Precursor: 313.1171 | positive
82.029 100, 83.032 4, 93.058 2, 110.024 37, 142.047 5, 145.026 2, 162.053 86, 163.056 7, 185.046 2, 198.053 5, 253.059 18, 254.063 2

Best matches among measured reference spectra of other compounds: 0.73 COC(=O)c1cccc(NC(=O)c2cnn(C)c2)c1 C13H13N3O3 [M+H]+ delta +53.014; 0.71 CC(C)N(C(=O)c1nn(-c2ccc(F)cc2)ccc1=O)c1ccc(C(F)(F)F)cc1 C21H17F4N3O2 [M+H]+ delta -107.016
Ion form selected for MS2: [M+H]+
Determine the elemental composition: C15H15F3N2O2
Parent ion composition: C15H16F3N2O2+
Compound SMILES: CC(C)N(C(=O)Cc1ccon1)c1cccc(C(F)(F)F)c1
MS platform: Bruker timsTOF Pro 2
CE: 40 eV
